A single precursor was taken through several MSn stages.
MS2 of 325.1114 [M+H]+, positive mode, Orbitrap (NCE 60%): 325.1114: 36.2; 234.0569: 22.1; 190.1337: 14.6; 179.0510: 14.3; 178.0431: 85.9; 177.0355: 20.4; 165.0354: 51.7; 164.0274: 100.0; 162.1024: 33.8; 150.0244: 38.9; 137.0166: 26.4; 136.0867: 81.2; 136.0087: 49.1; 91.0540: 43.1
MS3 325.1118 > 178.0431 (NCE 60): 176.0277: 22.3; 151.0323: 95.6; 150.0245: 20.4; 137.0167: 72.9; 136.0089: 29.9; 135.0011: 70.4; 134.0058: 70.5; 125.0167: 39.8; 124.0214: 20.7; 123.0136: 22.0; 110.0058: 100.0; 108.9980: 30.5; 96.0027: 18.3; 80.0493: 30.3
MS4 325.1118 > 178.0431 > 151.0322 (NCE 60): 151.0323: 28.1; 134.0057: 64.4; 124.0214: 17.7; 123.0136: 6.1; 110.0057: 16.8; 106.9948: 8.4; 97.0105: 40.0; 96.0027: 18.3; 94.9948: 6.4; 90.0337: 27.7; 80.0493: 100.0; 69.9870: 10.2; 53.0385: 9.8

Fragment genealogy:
C17H17N4OS+ -(C9H9NO)-> C8H8N3S+ -(CHN)-> C7H7N2S+
State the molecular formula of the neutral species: C17H16N4OS
Please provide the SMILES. O=C1CN(c2ncnc3ccsc23)CCN1Cc1ccccc1
